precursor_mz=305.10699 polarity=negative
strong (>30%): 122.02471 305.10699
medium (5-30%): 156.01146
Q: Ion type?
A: [M-H]-
Q: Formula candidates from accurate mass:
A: C7H21ClFN6O2P (+2.1 ppm), C16H19ClN2O2 (+2.5 ppm), C10H21ClF2N2O4 (-5.0 ppm); 22 CHNOPSFCl formulas within 5 ppm
Q: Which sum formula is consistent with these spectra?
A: C16H19ClN2O2
Q: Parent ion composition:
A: C16H18ClN2O2-
Q: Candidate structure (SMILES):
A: O=C1CC(N2CCCCCC2)C(=O)N1c1ccc(Cl)cc1
Q: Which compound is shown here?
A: 3-azepan-1-yl-1-(4-chlorophenyl)pyrrolidine-2,5-dione
Q: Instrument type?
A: Orbitrap ID-X
Q: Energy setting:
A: stepped or merged NCE 20/45/60
